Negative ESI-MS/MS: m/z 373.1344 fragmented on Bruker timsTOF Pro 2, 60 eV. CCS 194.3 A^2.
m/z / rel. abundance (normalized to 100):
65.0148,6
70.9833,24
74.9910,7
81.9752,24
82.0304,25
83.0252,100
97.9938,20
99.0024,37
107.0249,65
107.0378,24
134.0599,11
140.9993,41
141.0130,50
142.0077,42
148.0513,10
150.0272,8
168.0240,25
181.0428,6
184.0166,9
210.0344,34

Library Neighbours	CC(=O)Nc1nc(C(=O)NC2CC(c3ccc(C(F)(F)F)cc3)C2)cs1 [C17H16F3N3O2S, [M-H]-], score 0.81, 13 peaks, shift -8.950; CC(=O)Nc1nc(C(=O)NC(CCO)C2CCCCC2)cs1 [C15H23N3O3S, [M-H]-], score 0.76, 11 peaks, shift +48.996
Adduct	[M-H]-
Neutral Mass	374.1413
Candidate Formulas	C17H30Cl2F2S (+0.9 ppm), C18H22N4O3S (+1.1 ppm), C21H18F4N2 (+2.8 ppm); 104 CHNOPSFCl formulas within 10 ppm
Formula	C18H22N4O3S
Fragments	210.0344 C8H8N3O2S-; 168.0240 C6H6N3OS-; 142.0077 C4H4N3OS-; 141.0130 C5H5N2OS-; 134.0599 C8H8NO-; 99.0024 C3H3N2S-; 82.0304 C4H4NO-; 81.9752 C3NS-
Smiles	COc1ccccc1N1CCC(NC(=O)c2csc(NC(C)=O)n2)CC1
